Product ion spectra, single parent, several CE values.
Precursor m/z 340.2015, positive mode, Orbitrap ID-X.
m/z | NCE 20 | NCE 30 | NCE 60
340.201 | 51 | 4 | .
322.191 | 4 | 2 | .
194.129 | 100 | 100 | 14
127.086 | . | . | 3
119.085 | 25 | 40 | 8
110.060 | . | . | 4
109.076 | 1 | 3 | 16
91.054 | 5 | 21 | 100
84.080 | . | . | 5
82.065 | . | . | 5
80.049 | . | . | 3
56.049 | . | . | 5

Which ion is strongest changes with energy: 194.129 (C10H16N3O+) at the low end, 91.054 (C7H7+) at the high end.
1. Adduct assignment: [M+H]+
2. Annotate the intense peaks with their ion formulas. 194.129 C10H16N3O+, 119.085 C9H11+, 109.076 C6H9N2+, 91.054 C7H7+
3. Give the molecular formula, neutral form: C20H25N3O2
4. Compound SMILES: CCC(C(=O)N1CCC(c2nnc(C3CC3)o2)CC1)c1ccccc1
